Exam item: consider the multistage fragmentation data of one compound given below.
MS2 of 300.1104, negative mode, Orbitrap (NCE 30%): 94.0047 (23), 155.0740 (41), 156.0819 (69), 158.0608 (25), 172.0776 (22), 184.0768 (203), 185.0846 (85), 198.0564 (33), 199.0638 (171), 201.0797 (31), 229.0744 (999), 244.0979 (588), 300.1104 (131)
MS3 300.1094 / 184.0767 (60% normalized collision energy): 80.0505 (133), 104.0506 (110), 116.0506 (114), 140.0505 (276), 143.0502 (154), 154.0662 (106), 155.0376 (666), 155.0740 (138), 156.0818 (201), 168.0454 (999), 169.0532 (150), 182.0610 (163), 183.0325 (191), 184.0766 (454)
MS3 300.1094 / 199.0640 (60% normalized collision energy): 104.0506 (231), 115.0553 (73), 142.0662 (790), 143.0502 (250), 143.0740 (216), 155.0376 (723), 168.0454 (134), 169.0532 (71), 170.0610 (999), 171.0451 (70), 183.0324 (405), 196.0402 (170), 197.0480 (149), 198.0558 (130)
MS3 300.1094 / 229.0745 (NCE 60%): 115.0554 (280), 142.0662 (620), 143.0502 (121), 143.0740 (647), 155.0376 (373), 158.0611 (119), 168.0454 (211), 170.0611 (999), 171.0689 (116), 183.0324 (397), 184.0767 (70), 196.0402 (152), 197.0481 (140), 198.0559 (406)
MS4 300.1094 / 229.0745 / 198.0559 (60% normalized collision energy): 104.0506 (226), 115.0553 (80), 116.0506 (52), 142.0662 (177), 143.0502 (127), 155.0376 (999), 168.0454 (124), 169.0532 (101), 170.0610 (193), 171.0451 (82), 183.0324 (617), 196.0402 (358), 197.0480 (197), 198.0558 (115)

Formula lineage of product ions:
C14H14N5O3-, minus C2H4N4O2 gives C12H10NO-
C14H14N5O3-, minus C2H5N4O gives C12H9NO2-
Ionization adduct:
[M-H]-
Give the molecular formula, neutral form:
C14H15N5O3
SMILES:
c12nnnn1C(c1cccc(OC)c1)C(C(=O)OC)=C(C)N2
Known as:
methyl 7-(3-methoxyphenyl)-5-methyl-4,7-dihydrotetrazolo[1,5-a]pyrimidine-6-carboxylate
